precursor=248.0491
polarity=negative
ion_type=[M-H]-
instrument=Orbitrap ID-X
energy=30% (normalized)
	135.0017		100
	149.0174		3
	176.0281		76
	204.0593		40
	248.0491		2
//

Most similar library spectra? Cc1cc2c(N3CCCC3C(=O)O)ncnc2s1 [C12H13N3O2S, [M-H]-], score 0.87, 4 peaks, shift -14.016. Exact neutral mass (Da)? 249.0572. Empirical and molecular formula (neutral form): C11H11N3O2S. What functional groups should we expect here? carboxylic acid, pyrrolidine, thiophene, pyrimidine. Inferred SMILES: O=C(O)C1CCCN1c1ncnc2sccc12.
